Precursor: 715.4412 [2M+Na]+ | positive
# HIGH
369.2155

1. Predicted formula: C20H30N2O3
2. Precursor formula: C40H60N4NaO6+
3. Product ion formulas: 369.2155 C20H30N2NaO3+
4. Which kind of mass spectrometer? Bruker timsTOF Pro 2
5. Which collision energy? 20/40/60 eV combined
6. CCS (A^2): 263.6
